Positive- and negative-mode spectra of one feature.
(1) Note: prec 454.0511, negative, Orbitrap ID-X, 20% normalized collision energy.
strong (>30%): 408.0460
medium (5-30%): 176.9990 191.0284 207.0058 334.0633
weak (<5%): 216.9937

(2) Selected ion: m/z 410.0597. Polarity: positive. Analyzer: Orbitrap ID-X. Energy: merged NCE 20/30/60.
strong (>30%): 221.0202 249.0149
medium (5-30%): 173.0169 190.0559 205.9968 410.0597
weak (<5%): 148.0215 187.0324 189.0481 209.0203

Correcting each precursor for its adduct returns 409.0529 from 454.0511 as [M+HCOO]-; 409.0524 from 410.0597 as [M+H]+.
Q: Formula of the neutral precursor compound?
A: C18H14F3N3OS2
Q: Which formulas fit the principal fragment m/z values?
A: from the [M+H]+ precursor, 249.0149 C11H9N2OS2+; 221.0202 C10H9N2S2+; 205.9968 C9H6N2S2+; 173.0169 C9H5N2S+; 148.0215 C8H6NS+
Q: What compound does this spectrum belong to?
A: 2-(6,7-dihydro-5H-cyclopenta[4,5]thieno[2,3-d]pyrimidin-4-ylsulfanyl)-N-[3-(trifluoromethyl)phenyl]acetamide
Q: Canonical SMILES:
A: O=C(CSc1ncnc2sc3c(c12)CCC3)Nc1cccc(C(F)(F)F)c1
